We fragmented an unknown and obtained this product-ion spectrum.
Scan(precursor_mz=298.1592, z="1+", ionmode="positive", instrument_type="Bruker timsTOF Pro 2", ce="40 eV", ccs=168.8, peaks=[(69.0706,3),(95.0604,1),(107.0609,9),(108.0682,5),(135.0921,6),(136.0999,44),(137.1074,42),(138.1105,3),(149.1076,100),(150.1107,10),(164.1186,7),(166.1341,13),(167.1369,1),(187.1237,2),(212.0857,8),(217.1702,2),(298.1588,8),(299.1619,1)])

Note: [M+H]+ assumed; M = 298.1592 - 1.0073 = 297.1519 Da.
Searched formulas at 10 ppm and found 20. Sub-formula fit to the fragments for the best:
C9H18F3N7O -1.9 ppm, 42%
C12H17F2N7 +1.9 ppm, 85%
C14H23N3O2S +2.8 ppm, 89%
C11H22ClF2N5 -4.2 ppm, 20%
C9H21F2N7S -9.4 ppm, 42%
Looks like C14H23N3O2S is the answer: fragments fit, +2.8 ppm, RDBE 5.
Fragment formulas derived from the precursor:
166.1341 C9H16N3+, loss of C5H8O2S
149.1076 C9H13N2+, loss of C5H11NO2S
137.1074 C8H13N2+, loss of C6H11NO2S
136.0999 C8H12N2+, loss of C6H12NO2S
107.0609 C6H7N2+, loss of C8H17NO2S
Assign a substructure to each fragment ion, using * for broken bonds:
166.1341 *NCCc1cn2c(n1)CCCC2
149.1076 *CCc1cn2c(n1)CCCC2
137.1074 *Cc1cn2c(n1)CCCC2
136.0999 *Cc1cn2c(n1)CCCC2
Solution: rac-(1R,2R)-N-(2-{5H,6H,7H,8H-imidazo[1,2-a]pyridin-2-yl}ethyl)-1,2-dimethylcyclopropane-1-sulfonamide (C14H23N3O2S), SMILES CC1CC1(C)S(=O)(=O)NCCc1cn2c(n1)CCCC2.
